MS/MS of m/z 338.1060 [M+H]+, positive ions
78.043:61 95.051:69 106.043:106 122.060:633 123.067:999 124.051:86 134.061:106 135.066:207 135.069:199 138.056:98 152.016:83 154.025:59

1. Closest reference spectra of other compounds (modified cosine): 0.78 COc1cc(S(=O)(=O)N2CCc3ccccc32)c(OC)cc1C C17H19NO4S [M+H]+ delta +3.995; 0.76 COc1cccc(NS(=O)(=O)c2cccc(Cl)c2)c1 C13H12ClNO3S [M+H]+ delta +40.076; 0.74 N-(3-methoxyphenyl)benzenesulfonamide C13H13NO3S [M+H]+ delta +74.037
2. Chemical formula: C16H19NO5S
3. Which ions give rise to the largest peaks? 124.051 C7H8O2+; 122.060 C7H8NO+; 106.043 C7H6O+
4. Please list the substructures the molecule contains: phenol; methoxy; aniline nitrogen; sulfonamide; benzene ring
5. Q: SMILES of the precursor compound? COc1ccc(OCCS(=O)(=O)N(C)c2ccc(O)cc2)cc1
6. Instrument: Bruker timsTOF Pro 2
7. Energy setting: 40 eV
8. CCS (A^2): 174.4
